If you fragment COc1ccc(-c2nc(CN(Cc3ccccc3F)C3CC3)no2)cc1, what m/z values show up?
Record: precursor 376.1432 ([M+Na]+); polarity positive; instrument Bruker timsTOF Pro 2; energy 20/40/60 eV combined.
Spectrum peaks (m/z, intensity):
109.045 100
178.103 72
376.143 10
CCS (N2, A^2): 189.8
